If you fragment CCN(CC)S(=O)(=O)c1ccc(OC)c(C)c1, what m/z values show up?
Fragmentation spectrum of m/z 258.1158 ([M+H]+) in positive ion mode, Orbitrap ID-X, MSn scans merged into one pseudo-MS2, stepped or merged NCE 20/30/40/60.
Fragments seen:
abundant [above 30% of base peak]: 91.0541	139.0753	185.0268. less abundant [5-30%]: 65.0385	66.0463	72.0806	78.0463	94.0412	95.0490	106.0412	107.0491	109.0647	124.0518	137.0597	258.1157.
